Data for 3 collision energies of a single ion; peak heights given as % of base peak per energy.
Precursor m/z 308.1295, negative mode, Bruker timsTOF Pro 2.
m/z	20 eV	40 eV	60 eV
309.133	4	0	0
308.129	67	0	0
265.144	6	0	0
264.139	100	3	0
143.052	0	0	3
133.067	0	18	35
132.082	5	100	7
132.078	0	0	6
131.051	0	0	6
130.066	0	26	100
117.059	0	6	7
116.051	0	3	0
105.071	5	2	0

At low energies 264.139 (C18H18NO-) dominates the spectrum; 130.066 (C9H8N-) does so at high energies.
Adduct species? [M-H]-. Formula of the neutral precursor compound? C19H19NO3. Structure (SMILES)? CC(C(=O)N1CCc2c(cccc2C(=O)O)C1)c1ccccc1. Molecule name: 2-[(2R)-2-phenylpropanoyl]-1,2,3,4-tetrahydroisoquinoline-5-carboxylic acid.
